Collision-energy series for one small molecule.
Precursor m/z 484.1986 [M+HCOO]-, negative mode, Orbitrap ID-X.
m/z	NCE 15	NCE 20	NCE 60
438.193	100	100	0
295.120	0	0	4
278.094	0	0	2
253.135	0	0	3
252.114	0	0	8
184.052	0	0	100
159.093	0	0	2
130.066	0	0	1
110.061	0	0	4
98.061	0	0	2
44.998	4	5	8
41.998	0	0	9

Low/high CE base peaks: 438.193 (C26H24N5O2-) / 184.052 (C10H6N3O-).
FRAGMENTS: 438.193 C26H24N5O2-, 184.052 C10H6N3O-
FORMULA: C26H25N5O2
SMILES: O=C(NCCc1c[nH]c2ccccc12)C1CCN(c2ncnc3c2oc2ccccc23)CC1
